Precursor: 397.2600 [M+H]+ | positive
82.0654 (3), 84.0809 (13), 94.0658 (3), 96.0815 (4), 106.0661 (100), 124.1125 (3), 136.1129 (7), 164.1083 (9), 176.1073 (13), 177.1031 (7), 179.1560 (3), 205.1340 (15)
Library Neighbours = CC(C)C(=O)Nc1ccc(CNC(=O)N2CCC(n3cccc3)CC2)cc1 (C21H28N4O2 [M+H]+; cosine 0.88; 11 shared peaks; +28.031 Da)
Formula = C23H32N4O2
Fragments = 205.1340 C12H17N2O+; 176.1073 C11H14NO+; 164.1083 C10H14NO+; 106.0661 C7H8N+; 84.0809 C5H10N+
Smiles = Cc1ccc(C)n1C1CCN(C(=O)NCc2ccc(NC(=O)C(C)C)cc2)CC1
Instrument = Bruker timsTOF Pro 2
Collision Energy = 40 eV
Ccs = 192.7
